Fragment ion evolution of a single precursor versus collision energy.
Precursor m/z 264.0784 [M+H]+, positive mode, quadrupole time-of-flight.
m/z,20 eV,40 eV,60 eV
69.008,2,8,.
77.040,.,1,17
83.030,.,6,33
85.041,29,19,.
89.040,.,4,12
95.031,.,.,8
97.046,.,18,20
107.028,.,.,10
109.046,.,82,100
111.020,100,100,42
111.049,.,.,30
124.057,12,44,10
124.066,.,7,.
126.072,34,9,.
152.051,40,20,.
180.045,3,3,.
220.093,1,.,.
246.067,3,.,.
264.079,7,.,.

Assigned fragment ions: 152.051 C8H7FNO+, 126.072 C7H9FN+, 124.057 C7H7FN+, 111.049 C6H6FN+, 109.046 C7H6F+, 97.046 C6H6F+, 85.041 C3H5N2O+. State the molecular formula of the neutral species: C12H10FN3O3. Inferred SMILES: Cc1cc(F)cc(NC(=O)C(=O)Nc2ccon2)c1.
